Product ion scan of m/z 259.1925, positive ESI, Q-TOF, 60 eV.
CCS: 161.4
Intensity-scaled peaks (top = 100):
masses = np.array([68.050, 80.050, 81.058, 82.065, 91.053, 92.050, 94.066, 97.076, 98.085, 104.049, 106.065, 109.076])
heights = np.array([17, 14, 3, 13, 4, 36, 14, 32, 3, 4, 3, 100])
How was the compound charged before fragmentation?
[M+H]+
Empirical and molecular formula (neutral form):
C15H22N4
Connectivity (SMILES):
CCCn1nc(C)c(CNc2ncccc2C)c1C
